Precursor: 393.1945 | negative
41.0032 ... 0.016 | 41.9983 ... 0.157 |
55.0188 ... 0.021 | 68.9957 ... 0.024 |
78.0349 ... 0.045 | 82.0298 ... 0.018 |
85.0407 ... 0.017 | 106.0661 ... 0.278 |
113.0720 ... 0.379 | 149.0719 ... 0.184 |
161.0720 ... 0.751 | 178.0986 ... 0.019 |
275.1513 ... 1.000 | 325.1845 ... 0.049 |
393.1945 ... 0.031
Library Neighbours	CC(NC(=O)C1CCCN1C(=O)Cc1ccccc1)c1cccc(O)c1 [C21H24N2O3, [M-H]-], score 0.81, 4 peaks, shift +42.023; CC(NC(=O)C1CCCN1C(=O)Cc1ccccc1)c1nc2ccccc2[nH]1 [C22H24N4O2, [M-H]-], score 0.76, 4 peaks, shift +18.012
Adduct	[M-H]-
Formula	C22H26N4O3
Fragments	275.1513 C14H19N4O2-, 161.0720 C9H9N2O-, 113.0720 C5H9N2O-
Smiles	O=C(CCNC(=O)C1CCCN1C(=O)Cc1ccccc1)NCc1cccnc1
Instrument	Orbitrap ID-X, MSn scans merged into one pseudo-MS2
Collision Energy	merged NCE 20/30/40/60
